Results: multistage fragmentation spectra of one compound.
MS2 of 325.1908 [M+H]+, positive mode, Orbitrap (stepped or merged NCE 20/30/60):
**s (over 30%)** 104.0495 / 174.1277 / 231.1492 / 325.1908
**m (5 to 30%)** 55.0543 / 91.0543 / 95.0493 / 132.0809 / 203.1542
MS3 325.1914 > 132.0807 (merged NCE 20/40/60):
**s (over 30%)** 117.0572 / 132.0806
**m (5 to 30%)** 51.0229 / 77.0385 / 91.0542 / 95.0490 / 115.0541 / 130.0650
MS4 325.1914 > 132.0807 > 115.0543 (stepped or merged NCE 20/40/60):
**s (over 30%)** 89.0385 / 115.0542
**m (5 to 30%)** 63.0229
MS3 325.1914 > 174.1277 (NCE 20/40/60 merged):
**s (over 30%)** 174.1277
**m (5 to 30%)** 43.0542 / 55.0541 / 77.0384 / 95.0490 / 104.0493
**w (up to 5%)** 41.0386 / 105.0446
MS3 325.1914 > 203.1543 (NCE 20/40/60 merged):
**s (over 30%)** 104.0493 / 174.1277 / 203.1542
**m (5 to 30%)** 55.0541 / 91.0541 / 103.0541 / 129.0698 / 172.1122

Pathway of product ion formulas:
C20H25N2O2+ -(C11H15NO2)-> C9H10N+ -(H3N)-> C9H7+
C20H25N2O2+ -(C8H9NO2)-> C12H16N+
C20H25N2O2+ -(C7H6O2)-> C13H19N2+
Best-fit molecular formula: C20H24N2O2. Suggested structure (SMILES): CCCCCC(=NNC(=O)COc1ccccc1)c1ccccc1. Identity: 2-PHENOXY-N'-[(1Z)-1-PHENYLHEXYLIDENE]ACETOHYDRAZIDE.
